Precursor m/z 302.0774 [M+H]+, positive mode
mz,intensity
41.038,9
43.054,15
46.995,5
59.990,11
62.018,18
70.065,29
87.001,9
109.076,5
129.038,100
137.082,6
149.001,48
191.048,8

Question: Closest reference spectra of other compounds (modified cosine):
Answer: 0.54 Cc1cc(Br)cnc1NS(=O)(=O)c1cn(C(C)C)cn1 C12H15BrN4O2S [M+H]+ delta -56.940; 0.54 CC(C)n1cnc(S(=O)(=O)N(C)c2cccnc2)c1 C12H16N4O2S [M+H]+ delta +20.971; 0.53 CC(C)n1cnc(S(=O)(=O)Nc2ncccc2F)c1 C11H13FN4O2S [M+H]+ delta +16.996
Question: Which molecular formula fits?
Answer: C12H13F2N3O2S
Question: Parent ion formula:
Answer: C12H14F2N3O2S+
Question: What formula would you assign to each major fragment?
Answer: 109.076 C6H9N2+; 87.001 C2H3N2S+; 43.054 C3H7+; 41.038 C3H5+
Question: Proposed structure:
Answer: CC(C)n1cnc(S(=O)(=O)Nc2ccc(F)c(F)c2)c1
Question: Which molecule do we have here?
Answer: N-(3,4-difluorophenyl)-1-(propan-2-yl)-1H-imidazole-4-sulfonamide
Question: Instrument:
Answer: Orbitrap ID-X
Question: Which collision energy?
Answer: 60% (normalized)
